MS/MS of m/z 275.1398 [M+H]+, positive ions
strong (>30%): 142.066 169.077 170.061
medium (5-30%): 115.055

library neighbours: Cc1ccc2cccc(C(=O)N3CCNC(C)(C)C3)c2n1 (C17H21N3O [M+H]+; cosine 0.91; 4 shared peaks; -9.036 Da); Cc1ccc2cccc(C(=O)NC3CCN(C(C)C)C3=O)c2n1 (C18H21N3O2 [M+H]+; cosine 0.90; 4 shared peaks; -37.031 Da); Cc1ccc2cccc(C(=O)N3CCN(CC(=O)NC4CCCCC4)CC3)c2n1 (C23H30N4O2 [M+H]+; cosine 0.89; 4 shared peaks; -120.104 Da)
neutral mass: 274.1317
formula: C15H18N2O3
fragments: 170.061 C11H8NO+, 169.077 C11H9N2+, 142.066 C10H8N+
rdbe: 8
groups: amide, alcohol, benzene ring, pyridine
name: N-(1,3-dihydroxy-2-methylpropan-2-yl)-2-methylquinoline-8-carboxamide
smiles: C(O)C(C)(CO)NC(=O)c1cccc2ccc(C)nc12
instrument: Bruker timsTOF Pro 2
collision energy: 40 eV
ccs: 163.6
